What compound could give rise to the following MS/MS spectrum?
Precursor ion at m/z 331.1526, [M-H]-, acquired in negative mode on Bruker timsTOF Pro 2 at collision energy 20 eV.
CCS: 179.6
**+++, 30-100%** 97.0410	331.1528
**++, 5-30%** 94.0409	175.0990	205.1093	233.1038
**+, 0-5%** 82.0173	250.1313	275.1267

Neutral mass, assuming [M-H]-: 331.1526 + 1.0073 = 332.1599 Da.
Elemental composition C15H20N6O3 (+0.6 ppm, RDBE 9), picked from 44 formulas within 10 ppm.
Candidate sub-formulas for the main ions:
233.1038 C11H13N4O2-, loss of C4H6N2O
205.1093 C10H13N4O-, loss of C5H6N2O2
175.0990 C9H11N4-, loss of C6H8N2O3
97.0410 C4H5N2O-, loss of C11H14N4O2
94.0409 C4H4N3-, loss of C11H15N3O3
Annotated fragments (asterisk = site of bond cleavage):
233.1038 *C(=O)CN1CCOC(CNc2cccnn2)C1
205.1093 *CN1CCOC(CNc2cccnn2)C1
97.0410 *Nc1cc(C)on1
94.0409 *Nc1cccnn1
Answer: C15H20N6O3, Cc1cc(NC(=O)CN2CCOC(CNc3cccnn3)C2)no1
